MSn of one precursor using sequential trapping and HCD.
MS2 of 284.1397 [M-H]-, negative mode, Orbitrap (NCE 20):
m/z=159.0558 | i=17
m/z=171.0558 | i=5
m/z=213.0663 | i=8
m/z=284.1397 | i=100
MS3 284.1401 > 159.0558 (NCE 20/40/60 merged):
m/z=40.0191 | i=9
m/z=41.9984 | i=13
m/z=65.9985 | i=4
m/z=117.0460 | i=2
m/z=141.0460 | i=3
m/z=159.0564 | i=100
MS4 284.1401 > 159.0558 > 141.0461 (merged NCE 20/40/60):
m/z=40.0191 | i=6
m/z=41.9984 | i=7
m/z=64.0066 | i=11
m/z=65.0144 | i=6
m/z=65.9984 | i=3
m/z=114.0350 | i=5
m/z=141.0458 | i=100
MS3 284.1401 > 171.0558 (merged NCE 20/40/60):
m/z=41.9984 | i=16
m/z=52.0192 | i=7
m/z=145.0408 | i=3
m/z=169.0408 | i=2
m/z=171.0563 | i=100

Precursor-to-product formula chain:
C16H18N3O2- -(C7H11NO)-> C9H7N2O- -(H2O)-> C9H5N2-
C16H18N3O2- -(C6H11NO)-> C10H7N2O-
formula	C16H19N3O2
smiles	CC1CC1NC(=O)CCCc1nc2ccccc2c(=O)[nH]1
